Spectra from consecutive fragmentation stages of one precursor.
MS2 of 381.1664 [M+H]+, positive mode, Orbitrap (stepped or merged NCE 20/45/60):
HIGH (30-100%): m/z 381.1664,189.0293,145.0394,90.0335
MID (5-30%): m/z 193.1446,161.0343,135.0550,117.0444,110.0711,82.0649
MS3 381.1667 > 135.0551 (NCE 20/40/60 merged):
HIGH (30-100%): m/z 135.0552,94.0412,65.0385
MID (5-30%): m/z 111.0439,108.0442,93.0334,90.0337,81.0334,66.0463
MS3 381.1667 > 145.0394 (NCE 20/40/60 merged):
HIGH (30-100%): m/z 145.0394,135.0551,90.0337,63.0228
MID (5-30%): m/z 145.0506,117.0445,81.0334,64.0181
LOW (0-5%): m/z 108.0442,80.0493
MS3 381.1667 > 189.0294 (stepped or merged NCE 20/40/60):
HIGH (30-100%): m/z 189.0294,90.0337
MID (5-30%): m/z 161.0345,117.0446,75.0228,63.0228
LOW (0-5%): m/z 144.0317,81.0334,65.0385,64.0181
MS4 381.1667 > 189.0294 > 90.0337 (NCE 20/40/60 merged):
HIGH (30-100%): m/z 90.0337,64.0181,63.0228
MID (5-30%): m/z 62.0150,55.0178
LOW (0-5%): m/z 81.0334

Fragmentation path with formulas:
C19H21N6O3+ -(C12H14N4O2)-> C7H7N2O+
C19H21N6O3+ -(C11H16N4O2)-> C8H5N2O+
C19H21N6O3+ -(C10H16N4)-> C9H5N2O3+ -(C3HNO3)-> C6H4N+
Question: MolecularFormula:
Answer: C19H20N6O3
Question: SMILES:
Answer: O=C(c1cccc(-c2noc(=O)[nH]2)c1)N1CCC(c2nnc3n2CCC3)CC1
